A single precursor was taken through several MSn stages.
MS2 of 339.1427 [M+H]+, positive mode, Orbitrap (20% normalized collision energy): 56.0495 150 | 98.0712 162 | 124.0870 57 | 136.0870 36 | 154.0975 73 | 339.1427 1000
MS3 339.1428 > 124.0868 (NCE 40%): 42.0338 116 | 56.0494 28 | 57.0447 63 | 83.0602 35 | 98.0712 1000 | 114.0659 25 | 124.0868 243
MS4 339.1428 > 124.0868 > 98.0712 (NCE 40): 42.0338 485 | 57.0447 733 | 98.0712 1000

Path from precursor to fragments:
C16H18F3N4O+ -(C10H8F3NO)-> C6H10N3+ -(C2H2)-> C4H8N3+
{"formula": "C16H17F3N4O", "smiles": "Cc1nc(C)n(C2CN(C(=O)Cc3ccccc3C(F)(F)F)C2)n1"}
